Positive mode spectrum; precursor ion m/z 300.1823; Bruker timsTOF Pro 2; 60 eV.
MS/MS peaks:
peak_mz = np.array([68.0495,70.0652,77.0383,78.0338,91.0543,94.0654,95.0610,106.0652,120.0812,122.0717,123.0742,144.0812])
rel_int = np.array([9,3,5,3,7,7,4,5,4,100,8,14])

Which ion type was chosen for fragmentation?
[M+H]+
Report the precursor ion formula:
C16H22N5O+
Which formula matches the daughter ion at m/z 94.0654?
C6H8N+
Which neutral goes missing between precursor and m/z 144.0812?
C6H12N4O
What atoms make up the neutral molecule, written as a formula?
C16H21N5O
Resolved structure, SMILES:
CC(C)c1ccccc1NC(=O)NC1CCCn2ncnc21
Q: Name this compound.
1-[2-(propan-2-yl)phenyl]-3-{5H,6H,7H,8H-[1,2,4]triazolo[1,5-a]pyridin-8-yl}urea
